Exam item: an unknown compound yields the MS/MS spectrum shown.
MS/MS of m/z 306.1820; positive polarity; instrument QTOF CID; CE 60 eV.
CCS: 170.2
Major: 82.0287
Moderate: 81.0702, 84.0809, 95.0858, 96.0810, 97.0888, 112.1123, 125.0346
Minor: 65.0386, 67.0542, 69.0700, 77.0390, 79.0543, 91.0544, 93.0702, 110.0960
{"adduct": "[M+H]+", "neutral_mass": "305.1739", "precursor_ion": "C16H24N3O3+", "fragments": "112.1123 C7H14N+, 97.0888 C6H11N+, 95.0858 C7H11+, 84.0809 C5H10N+, 82.0287 C4H4NO+", "diagnostic_ions": "84.0809 = tetrahydropyridinium (piperidine type)", "formula": "C16H23N3O3", "rdbe": "7", "groups": "amide; piperidine; pyrimidine", "smiles": "C=CCC1N(C(=O)Cn2ccc(=O)[nH]c2=O)CCCC1(C)C"}
